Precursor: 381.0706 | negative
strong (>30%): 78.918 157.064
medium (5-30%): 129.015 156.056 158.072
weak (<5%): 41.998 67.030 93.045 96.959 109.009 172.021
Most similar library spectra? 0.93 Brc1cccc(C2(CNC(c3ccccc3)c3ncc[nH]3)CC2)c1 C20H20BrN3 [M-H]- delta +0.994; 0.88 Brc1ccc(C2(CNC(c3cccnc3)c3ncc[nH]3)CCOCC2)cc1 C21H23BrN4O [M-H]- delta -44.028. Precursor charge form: [M-H]-. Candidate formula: C19H19BrN4. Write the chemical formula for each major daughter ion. 158.072 C9H8N3-; 157.064 C9H7N3-; 156.056 C9H6N3-; 78.918 Br-. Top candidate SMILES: Brc1cccc(C2(CNC(c3cccnc3)c3ncc[nH]3)CC2)c1. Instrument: Orbitrap ID-X. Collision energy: NCE 60.
